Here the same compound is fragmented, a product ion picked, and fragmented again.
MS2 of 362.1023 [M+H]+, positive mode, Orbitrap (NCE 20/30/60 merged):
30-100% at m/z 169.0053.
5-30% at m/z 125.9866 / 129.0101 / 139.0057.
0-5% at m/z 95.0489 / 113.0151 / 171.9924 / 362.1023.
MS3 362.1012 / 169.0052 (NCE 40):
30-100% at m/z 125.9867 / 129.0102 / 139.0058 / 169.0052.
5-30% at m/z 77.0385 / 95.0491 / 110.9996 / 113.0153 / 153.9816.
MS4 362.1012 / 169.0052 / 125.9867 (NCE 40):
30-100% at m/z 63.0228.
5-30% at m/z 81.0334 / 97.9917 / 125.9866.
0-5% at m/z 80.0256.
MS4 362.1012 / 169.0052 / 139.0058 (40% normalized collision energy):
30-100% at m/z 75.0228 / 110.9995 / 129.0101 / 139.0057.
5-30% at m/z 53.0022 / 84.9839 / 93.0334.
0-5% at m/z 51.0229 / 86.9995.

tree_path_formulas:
C16H17ClN5O3+, minus C8H11N5O gives C8H6ClO2+, minus C2H3O gives C6H3ClO+
Question: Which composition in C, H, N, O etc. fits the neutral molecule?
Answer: C16H16ClN5O3
Question: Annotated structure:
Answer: COc1ccc(Cl)cc1C(=O)Nc1nnc(-c2ccnn2C(C)C)o1
